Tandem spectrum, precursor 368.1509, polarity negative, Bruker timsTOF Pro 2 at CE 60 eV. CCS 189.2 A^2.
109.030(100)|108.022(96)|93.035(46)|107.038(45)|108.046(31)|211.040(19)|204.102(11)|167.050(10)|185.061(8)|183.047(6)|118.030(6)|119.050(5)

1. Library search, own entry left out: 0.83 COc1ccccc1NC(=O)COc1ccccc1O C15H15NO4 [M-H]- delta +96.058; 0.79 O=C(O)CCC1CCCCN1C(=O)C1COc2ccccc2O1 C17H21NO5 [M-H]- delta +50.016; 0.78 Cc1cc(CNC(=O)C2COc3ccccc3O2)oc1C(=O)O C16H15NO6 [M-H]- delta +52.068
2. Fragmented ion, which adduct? [M-H]-
3. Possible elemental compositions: C12H25FN5O5P (+1.2 ppm), C21H23NO5 (+1.5 ppm), C18H27NO5S (-7.6 ppm); 66 CHNOPSFCl formulas within 10 ppm
4. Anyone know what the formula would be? C21H23NO5
5. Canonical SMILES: CCOc1ccccc1Oc1ccccc1C(=O)N1CCC(C(=O)O)CC1
